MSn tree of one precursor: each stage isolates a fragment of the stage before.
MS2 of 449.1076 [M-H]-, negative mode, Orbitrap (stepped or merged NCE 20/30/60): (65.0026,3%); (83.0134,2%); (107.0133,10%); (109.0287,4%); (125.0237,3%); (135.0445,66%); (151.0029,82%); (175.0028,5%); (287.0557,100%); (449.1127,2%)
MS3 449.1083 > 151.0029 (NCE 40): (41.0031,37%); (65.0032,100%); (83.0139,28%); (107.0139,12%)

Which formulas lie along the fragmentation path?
C21H21O11- -(C14H18O7)-> C7H3O4-
{"formula": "C21H22O11", "smiles": "O=C1CC(c2ccc(O)c(O)c2)Oc2cc(OC3OC(CO)C(O)C(O)C3O)cc(O)c21", "name": "Eriodictyol-7-O-glucoside", "reported_from": "Viscum coloratum, Viscum articulatum, Mentha x piperita, Coleogyne ramosissima, among others"}
